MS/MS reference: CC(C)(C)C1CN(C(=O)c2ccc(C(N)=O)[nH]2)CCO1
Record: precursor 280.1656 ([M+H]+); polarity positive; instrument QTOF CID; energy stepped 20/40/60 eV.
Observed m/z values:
BEGIN PEAKS
* 74.0608(7)
* 92.0139(27)
* 120.0089(100)
* 144.1387(29)
* 163.0506(21)
* 164.0347(10)
* 193.0612(19)
* 263.1394(96)
END PEAKS
CCS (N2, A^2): 170.4
